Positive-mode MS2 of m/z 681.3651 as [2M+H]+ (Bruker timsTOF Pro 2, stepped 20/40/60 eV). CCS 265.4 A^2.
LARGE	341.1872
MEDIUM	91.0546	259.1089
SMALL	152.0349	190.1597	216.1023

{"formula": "C20H24N2O3", "precursor_ion": "C40H49N4O6+", "smiles": "COc1cc(=O)[nH]cc1C(=O)N(Cc1ccccc1)C1CCCCC1", "name": "N-benzyl-N-cyclohexyl-4-methoxy-6-oxo-1,6-dihydropyridine-3-carboxamide"}
